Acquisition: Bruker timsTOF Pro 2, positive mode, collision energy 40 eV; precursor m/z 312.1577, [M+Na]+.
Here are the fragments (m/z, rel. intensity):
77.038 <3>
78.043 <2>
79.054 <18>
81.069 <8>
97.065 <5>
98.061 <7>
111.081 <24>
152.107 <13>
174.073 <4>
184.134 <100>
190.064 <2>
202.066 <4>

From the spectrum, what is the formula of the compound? C17H23NO3
Tentative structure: O=C(NCC(O)COCC1CC1)C1CC1c1ccccc1
What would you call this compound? N-[3-(cyclopropylmethoxy)-2-hydroxypropyl]-2-phenylcyclopropane-1-carboxamide
